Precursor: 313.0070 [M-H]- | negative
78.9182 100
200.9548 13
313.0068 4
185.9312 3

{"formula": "C13H15BrO4", "diagnostic_ions": "78.9182 = bromide", "smiles": "COc1cc(C(=O)O)cc(Br)c1OC1CCCC1", "name": "3-bromo-4-(cyclopentyloxy)-5-methoxybenzoic acid", "instrument": "Orbitrap ID-X", "collision_energy": "NCE 30"}
